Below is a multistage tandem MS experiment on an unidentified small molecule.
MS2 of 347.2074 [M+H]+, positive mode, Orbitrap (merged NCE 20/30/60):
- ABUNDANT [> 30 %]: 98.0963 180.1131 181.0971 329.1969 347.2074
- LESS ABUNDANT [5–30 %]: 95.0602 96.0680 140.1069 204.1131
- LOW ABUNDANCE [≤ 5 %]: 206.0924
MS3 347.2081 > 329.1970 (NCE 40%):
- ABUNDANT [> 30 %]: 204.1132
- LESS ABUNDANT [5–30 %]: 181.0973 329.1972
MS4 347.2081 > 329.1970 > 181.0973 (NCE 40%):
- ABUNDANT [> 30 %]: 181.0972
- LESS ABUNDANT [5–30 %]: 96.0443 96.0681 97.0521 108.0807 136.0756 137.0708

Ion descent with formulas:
C18H27N4O3+ -(H2O)-> C18H25N4O2+ -(C9H12N2)-> C9H13N2O2+
Proposed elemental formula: C18H26N4O3. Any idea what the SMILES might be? CC(=O)NC1(C(=O)Nc2ccc(N3CCOCC3)cn2)CCCCC1.
